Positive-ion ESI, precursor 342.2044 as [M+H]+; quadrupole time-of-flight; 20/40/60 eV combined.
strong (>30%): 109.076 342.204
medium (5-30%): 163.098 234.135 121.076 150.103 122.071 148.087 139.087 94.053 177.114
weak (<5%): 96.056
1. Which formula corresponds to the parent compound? C17H23N7O
2. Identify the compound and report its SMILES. Cn1cnc2c1CCN(CC(=O)N1CCN(c3ncccn3)CC1)C2
